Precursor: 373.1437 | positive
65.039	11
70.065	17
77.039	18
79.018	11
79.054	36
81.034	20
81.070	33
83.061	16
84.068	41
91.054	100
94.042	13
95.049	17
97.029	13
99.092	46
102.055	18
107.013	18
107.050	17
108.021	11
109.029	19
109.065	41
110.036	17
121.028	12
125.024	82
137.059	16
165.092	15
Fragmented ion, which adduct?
[M+H]+
Determine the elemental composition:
C16H24N2O6S
What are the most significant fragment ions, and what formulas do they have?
109.065 C7H9O+, 109.029 C6H5O2+, 102.055 C4H8NO2+, 99.092 C5H11N2+, 91.054 C7H7+, 84.068 C4H8N2+, 81.034 C5H5O+, 77.039 C6H5+
Fingerprint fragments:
77.039 = phenyl
What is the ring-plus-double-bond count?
6
Candidate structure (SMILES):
CCOc1ccc(S(=O)(=O)N2CCN(CC(=O)O)CC2)cc1OCC
Annotated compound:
2-[4-(3,4-diethoxybenzenesulfonyl)piperazin-1-yl]acetic acid
Which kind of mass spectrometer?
Bruker timsTOF Pro 2
Collision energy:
60 eV
CCS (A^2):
194.2
